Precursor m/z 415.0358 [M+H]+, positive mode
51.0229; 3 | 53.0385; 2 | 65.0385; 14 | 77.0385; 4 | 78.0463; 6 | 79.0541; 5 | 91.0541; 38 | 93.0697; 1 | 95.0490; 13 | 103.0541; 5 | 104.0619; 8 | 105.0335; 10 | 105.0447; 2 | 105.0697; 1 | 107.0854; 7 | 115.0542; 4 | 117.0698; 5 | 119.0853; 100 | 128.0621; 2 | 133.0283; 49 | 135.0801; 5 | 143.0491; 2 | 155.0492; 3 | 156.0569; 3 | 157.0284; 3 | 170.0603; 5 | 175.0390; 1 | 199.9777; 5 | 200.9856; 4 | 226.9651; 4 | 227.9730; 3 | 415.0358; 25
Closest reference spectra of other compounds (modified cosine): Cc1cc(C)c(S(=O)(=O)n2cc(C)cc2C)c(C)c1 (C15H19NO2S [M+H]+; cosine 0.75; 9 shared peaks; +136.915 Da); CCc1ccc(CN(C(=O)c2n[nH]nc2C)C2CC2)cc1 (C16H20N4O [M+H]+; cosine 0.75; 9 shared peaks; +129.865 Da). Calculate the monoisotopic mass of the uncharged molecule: 414.0286. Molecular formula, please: C19H12Cl2N4O3. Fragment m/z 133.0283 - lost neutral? C11H8Cl2N4O. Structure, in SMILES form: Cc1[nH]n(-c2nc3c(Cl)c(Cl)ccc3[nH]2)c(=O)c1C1OC(=O)c2ccccc21. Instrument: Orbitrap ID-X, MSn scans merged into one pseudo-MS2. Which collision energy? NCE 15/20/40/60 merged.
